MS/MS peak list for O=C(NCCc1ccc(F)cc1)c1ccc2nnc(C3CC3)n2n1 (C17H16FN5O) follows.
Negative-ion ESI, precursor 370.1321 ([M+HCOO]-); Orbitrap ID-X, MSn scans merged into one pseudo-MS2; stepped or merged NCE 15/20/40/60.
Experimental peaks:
44.9977 (5), 64.0191 (8), 78.0223 (5), 89.0145 (13), 132.0566 (7), 159.0674 (100), 324.1255 (41)
